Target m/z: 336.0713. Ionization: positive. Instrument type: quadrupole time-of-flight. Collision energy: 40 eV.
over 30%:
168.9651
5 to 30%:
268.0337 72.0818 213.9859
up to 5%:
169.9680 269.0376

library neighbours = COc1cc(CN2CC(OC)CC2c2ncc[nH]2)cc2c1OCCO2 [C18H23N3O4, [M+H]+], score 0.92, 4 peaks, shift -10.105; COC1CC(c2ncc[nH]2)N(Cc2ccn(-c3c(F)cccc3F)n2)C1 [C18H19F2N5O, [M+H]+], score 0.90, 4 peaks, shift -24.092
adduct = [M+H]+
neutral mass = 335.0633
formula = C15H18BrN3O
fragments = 268.0337 C12H15BrNO+; 213.9859 C8H9BrNO+; 168.9651 C7H6Br+; 72.0818 C4H10N+
smiles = CC(CNC(=O)Cc1ccc(Br)cc1)Cn1ccnc1
